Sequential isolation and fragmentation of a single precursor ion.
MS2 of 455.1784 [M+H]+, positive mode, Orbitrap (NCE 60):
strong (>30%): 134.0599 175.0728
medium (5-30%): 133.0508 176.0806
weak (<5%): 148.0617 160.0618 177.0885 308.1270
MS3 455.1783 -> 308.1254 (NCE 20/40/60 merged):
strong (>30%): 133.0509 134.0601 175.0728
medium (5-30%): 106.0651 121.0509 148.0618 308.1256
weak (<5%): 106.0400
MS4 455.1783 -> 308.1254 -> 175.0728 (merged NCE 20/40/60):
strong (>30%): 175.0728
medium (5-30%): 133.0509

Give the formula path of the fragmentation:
C20H23N8O5+ -(C5H9NO4)-> C15H14N7O+ -(C8H7NO)-> C7H7N6+
formula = C20H22N8O5
class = Amino acids, peptides, and analogues
smiles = n1c(N)nc(N)c2nc(CN(C)c3ccc(C(=O)NC(CCC(=O)O)C(=O)O)cc3)cnc12
name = methotrexate
